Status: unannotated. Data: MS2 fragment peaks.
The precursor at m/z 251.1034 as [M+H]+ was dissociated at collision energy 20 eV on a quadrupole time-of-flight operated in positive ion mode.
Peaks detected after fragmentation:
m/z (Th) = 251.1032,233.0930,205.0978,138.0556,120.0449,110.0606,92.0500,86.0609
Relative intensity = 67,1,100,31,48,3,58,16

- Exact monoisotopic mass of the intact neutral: 250.0954
- Parent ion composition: C12H15N2O4+
- Interpreted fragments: 205.0978 C11H13N2O2+, 120.0449 C7H6NO+, 92.0500 C6H6N+, 86.0609 C4H8NO+
- m/z 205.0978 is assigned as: C11H13N2O2+
- Neutral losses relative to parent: CH2O2 (formic acid (or H2O + CO)) to 205.0978
- Which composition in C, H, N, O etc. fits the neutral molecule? C12H14N2O4
- How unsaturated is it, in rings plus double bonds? 7
- Contained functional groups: carboxylic acid; amide; pyridine; morpholine
- Predicted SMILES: C(=O)(O)C1COCCN1C(=O)c1cccc(C)n1
